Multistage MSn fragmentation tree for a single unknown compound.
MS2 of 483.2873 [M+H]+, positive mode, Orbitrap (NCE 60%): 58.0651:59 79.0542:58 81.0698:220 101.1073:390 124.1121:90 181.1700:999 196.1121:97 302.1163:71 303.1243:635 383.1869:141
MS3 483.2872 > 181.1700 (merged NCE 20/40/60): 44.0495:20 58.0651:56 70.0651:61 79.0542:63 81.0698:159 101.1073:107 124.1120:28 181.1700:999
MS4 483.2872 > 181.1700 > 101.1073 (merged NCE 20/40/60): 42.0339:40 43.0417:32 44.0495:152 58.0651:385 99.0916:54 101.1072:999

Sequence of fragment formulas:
C29H35N6O+ -(C18H14N4O)-> C11H21N2+ -(C6H8)-> C5H13N2+
Top-ranked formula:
C29H34N6O
Inferred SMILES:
CN1CCN(C2CCC(n3cc(-c4ccc(Oc5ccccc5)cc4)c4c(N)ncnc43)CC2)CC1
